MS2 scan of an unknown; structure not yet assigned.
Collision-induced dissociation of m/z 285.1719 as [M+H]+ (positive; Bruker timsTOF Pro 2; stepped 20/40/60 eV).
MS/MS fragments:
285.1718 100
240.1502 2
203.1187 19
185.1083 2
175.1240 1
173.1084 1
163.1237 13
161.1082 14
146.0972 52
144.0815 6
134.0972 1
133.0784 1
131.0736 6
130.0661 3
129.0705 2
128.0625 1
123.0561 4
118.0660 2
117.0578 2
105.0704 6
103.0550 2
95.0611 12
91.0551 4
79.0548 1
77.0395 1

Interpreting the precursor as [M+H]+ gives M = 285.1719 - 1.0073, i.e. 284.1646 Da.
Even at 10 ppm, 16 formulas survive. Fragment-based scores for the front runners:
C13H21FN4O2 -0.8 ppm, 78%
C16H20N4O +3.2 ppm, 99%
C9H17FN10 +8.6 ppm, 84%
The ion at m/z 123.0561 discriminates the candidates: C16H20N4O gives C6H7N2O+, while C9H17FN10 offers no subformula.
The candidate C16H20N4O wins on explained fragment intensity; error +3.2 ppm, RDBE 9.
Interpretation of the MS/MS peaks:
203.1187 C12H15N2O+, loss of C4H6N2
163.1237 C10H15N2+, loss of C6H6N2O
161.1082 C10H13N2+, loss of C6H8N2O
146.0972 C10H12N+, loss of C6H9N3O
144.0815 C10H10N+, loss of C6H11N3O
131.0736 C9H9N+, loss of C7H12N3O
130.0661 C9H8N+, loss of C7H13N3O
123.0561 C6H7N2O+, loss of C10H14N2
95.0611 C5H7N2+, loss of C11H14N2O
What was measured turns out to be c1cc(CNC(=O)Cn2cc(C)cn2)nc2c1CCCC2, i.e. C16H20N4O.
